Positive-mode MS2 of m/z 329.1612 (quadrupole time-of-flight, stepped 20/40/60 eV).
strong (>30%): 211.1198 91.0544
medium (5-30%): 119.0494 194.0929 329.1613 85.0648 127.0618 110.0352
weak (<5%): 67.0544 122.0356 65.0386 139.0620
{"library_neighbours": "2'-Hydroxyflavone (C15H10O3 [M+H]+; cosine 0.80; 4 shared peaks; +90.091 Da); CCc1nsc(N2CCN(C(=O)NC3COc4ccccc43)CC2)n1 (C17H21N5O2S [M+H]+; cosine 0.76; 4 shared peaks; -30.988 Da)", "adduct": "[M+H]+", "formula": "C17H20N4O3", "fragments": "211.1198 C9H15N4O2+, 194.0929 C9H12N3O2+, 127.0618 C4H7N4O+, 119.0494 C8H7O+, 110.0352 C4H4N3O+, 91.0544 C7H7+, 85.0648 C5H9O+, 67.0544 C5H7+", "rdbe": "10", "groups": "urea; benzene ring; pyrazole", "smiles": "O=C(Nc1cnn(CC2CCCO2)c1)NC1COc2ccccc21"}
